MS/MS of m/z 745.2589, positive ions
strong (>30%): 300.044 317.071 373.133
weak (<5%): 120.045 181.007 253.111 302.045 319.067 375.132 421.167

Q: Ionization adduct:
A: [2M+H]+
Q: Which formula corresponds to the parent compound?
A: C18H20N4O3S
Q: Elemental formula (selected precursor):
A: C36H41N8O6S2+
Q: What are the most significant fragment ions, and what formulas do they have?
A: 317.071 C14H13N4O3S+, 120.045 C7H6NO+
Q: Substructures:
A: amide, aniline nitrogen, sulfonamide, benzene ring, pyridine
Q: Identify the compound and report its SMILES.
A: c1(NS(=O)(=O)c2c[nH]c3ncccc23)ccc(C(=O)NC(C)(C)C)cc1
Q: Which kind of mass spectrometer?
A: Bruker timsTOF Pro 2
Q: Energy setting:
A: 20/40/60 eV combined
Q: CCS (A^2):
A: 271.4
